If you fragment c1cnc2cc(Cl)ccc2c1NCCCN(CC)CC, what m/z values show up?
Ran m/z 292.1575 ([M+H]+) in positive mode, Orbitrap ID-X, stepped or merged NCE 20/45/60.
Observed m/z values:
above 30% of base peak: 292.158 219.069 164.026 114.128 86.096
5-30%: 191.037 100.112 58.065
